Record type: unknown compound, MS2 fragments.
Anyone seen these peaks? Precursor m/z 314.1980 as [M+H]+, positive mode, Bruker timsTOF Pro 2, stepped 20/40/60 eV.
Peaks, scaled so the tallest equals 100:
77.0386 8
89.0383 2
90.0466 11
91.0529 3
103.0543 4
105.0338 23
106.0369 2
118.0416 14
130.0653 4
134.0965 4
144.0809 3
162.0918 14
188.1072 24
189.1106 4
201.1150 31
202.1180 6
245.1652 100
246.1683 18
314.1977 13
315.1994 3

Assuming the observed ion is [M+H]+, M is 314.1980 - 1.0073 = 313.1907 Da.
17 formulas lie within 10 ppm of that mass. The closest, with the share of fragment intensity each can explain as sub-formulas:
C17H23N5O +1.5 ppm, 87%
C14H24FN5O2 -2.2 ppm, 76%
C15H28N3O2P -3.8 ppm, 40%
C12H29FN3O3P -7.4 ppm, 52%
Fragment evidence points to C17H23N5O; deviation +1.5 ppm, 9 rings plus double bonds.
Fragment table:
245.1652 C15H21N2O+, loss of C2H3N3
201.1150 C11H13N4+, loss of C6H11NO
188.1072 C12H14NO+, loss of C5H10N4
162.0918 C10H12NO+, loss of C7H12N4
105.0338 C7H5O+, loss of C10H19N5; benzoyl
The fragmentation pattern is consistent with CN(C)Cc1ccc(C(=O)N2CCCC2Cn2ccnn2)cc1, formula C17H23N5O.
